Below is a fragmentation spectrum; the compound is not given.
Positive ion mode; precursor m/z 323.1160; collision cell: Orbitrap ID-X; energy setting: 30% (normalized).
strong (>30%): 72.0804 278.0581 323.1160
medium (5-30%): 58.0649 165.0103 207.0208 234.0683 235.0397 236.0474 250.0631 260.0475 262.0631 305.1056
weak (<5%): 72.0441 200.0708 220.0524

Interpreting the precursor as [M+H]+ gives M = 323.1160 - 1.0073, i.e. 322.1087 Da.
formula_candidates=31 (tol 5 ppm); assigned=C16H19ClN2O3; error=+0.9 ppm; rdbe=8
Which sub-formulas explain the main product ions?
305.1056 C16H18ClN2O2+, loss of water (H2O)
278.0581 C14H13ClNO3+, loss of dimethylamine or ethylamine (C2H7N)
262.0631 C14H13ClNO2+, loss of C2H7NO
236.0474 C12H11ClNO2+, loss of C4H9NO
207.0208 C11H8ClO2+, loss of C5H12N2O
72.0804 C4H10N+, loss of C12H10ClNO3
58.0649 C3H8N+, loss of C13H12ClNO3; dimethyliminium
Assign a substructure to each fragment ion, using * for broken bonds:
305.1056 *C1=C(C(C)=O)C(c2ccc(Cl)cc2)N(CCN(C)C)C1=O
278.0581 *CCN1C(=O)C(O)=C(C(C)=O)C1c1ccc(Cl)cc1
262.0631 *CCN1C(=O)C(*)=C(C(C)=O)C1c1ccc(Cl)cc1
236.0474 *CCN1C(=O)C(O)=C(*)C1c1ccc(Cl)cc1
Thus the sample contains 4-Acetyl-5-(4-chloro-phenyl)-1-(2-dimethylamino-ethyl)-3-hydroxy-1,5-dihydro-pyrrol-2-one (C16H19ClN2O3), drawn as c1cc(Cl)ccc1C1C(C(C)=O)=C(O)C(=O)N1CCN(C)C.
